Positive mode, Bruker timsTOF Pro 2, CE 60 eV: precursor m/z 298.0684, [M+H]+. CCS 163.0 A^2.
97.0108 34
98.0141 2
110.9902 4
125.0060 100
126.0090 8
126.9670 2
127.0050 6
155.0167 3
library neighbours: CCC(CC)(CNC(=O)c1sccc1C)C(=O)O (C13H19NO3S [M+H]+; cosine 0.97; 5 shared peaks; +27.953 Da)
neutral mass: 297.0606
formula: C12H15N3O2S2
fragments: 125.0060 C6H5OS+; 110.9902 C5H3OS+; 97.0108 C5H5S+
smiles: COC(=O)c1sccc1CSc1nnc(CCC)[nH]1
name: methyl 3-{[(5-propyl-4H-1,2,4-triazol-3-yl)sulfanyl]methyl}thiophene-2-carboxylate
